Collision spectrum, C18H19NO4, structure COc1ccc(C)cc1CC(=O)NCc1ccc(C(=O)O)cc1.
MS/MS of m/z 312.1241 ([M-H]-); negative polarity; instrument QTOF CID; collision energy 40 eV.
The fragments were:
0-5%: 119.0506 [C8H7O-]; 121.0657 [C8H9O-]; 135.0812 [C9H11O-]. 5-30%: 120.0579 [C8H8O-]; 144.0468 [C9H6NO-]. 30-100%: 146.0376 [C9H6O2-]; 253.1118 [C16H15NO2-].
CCS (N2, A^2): 180.7
